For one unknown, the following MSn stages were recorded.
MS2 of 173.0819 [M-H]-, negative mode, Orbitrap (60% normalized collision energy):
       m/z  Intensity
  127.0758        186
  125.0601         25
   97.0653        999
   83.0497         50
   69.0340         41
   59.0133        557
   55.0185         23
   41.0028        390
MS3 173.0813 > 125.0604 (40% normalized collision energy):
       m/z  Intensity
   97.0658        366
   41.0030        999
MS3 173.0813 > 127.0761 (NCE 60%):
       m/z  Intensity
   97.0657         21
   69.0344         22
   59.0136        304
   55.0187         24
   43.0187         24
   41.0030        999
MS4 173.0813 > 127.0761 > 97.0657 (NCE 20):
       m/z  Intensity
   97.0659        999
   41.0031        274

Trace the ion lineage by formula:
C8H13O4- -(CH4O2)-> C7H9O2-
C8H13O4- -(CH2O2)-> C7H11O2- -(CH2O)-> C6H9O-
What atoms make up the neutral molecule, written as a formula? C8H14O4. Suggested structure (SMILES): CC(O)(C(=O)O)C1CCOCC1.
